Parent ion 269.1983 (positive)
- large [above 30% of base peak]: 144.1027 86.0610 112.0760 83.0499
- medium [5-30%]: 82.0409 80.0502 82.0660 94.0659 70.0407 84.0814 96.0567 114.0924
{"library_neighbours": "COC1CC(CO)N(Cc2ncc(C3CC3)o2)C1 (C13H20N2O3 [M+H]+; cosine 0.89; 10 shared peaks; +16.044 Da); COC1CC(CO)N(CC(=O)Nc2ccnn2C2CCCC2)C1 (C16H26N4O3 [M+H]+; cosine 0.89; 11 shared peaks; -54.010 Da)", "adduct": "[M+H]+", "formula": "C13H24N4O2", "precursor_ion": "C13H25N4O2+", "fragments": "144.1027 C7H14NO2+; 112.0760 C6H10NO+; 94.0659 C6H8N+; 86.0610 C4H8NO+; 83.0499 C5H7O+; 82.0660 C5H8N+; 82.0409 C3H4N3+; 80.0502 C5H6N+", "smiles": "COC1CC(CO)N(Cc2ncnn2C(C)(C)C)C1", "instrument": "Bruker timsTOF Pro 2", "collision_energy": "60 eV"}
